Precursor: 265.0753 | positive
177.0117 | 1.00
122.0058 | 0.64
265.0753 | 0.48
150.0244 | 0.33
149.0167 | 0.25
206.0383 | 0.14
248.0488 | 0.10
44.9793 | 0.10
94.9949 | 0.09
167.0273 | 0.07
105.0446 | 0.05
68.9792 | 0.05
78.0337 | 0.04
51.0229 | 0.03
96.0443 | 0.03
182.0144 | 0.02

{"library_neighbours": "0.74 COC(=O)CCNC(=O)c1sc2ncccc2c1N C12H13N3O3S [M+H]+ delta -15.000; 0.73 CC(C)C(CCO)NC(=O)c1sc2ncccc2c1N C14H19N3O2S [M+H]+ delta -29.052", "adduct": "[M+H]+", "neutral_mass": "264.0681", "candidate_formulas": "C11H12N4O2S (-0.3 ppm), C11H18ClO3P (-0.7 ppm), C8H16ClF3N2S (+2.1 ppm), C6H12F4N4OS (+4.7 ppm), C10H16O6S (+4.8 ppm); 18 CHNOPSFCl formulas within 5 ppm", "formula": "C11H12N4O2S", "smiles": "NC(=O)CCNC(=O)c1ccc2nc(N)sc2c1", "instrument": "Orbitrap ID-X, MSn scans merged into one pseudo-MS2", "collision_energy": "merged NCE 15/20/40/60"}
